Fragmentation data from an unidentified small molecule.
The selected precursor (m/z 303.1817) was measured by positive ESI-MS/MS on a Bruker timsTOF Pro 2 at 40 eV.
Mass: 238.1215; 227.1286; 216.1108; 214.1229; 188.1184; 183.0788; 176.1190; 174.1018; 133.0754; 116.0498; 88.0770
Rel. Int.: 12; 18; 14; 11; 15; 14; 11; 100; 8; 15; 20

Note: [M+H-CH3OH]+ assumed; M = 303.1817 + 31.0189 = 334.2006 Da.
Formula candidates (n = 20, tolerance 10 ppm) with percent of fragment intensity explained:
C17H26N4O3 +0.4 ppm, 95%
C11H27N8O2P +3.5 ppm, 52%
C15H31N2O4P -4.5 ppm, 74%
C10H23FN10O2 +5.1 ppm, 89%
C13H22N10O +8.5 ppm, 79%
Going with C17H26N4O3 here - most fragments fit it, +0.4 ppm off, RDBE 7.
Product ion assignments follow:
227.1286 C13H15N4+, loss of C3H8O2
188.1184 C11H14N3+, loss of C5H9NO2
176.1190 C10H14N3+, loss of C6H9NO2
174.1018 C10H12N3+, loss of C6H11NO2
88.0770 C4H10NO+, loss of C12H13N3O
Fragment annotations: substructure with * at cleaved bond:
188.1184 *CCc1c(C)nc2cc(C)nn2c1C
176.1190 *Cc1c(C)nc2cc(C)nn2c1C
174.1018 *Cc1c(C)nc2cc(C)nn2c1C
We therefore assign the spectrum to c1c(C)nn2c(C)c(CCC(=O)NC(C)C(OC)OC)c(C)nc12, a compound of formula C17H26N4O3.
